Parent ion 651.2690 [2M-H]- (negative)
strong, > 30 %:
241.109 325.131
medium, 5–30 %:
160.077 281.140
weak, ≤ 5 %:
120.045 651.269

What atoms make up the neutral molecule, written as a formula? C17H18N4O3
In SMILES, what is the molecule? O=C(O)c1cccc(C(=O)NCc2nnc(C3CC3)n2C2CC2)c1
Which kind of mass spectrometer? Bruker timsTOF Pro 2
Energy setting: 20/40/60 eV combined
CCS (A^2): 248.5
